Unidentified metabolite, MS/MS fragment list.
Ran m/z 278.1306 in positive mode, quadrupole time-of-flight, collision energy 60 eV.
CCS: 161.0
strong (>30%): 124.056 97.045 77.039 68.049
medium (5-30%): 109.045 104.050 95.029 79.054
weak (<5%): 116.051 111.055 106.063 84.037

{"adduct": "[M+H]+", "neutral_mass": "277.1227", "formula": "C14H16FN3O2", "groups": "amide, nitrile, benzene ring, aryl fluoride", "smiles": "Cc1cccc(NC(=O)C(=O)N(C)C(C)CC#N)c1F"}
